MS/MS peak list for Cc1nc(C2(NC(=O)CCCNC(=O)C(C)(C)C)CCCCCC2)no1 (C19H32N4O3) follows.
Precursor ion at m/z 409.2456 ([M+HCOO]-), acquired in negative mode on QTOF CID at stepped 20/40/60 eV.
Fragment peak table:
MZ = [83.0256,120.0812,176.1204,303.2195,363.2420,364.2408]
y = [56.9,2.8,3.9,19.4,100.0,18.6]
